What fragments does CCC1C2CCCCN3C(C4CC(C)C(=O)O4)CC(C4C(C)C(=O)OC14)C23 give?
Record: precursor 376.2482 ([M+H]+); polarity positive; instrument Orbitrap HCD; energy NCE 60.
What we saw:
70.065 (16, C4H8N+), 81.070 (14, C6H9+), 96.080 (30, C6H10N+), 105.070 (23, C8H9+), 107.085 (15, C8H11+), 119.085 (22, C9H11+), 128.070 (23, C6H10NO2+), 131.085 (16, C10H11+), 133.101 (34, C10H13+), 142.086 (15, C7H12NO2+), 145.101 (17, C11H13+), 147.117 (23, C11H15+), 159.117 (18, C12H15+), 173.132 (17, C13H17+), 302.212 (48, C19H28NO2+), 376.248 (100, C22H34NO4+)
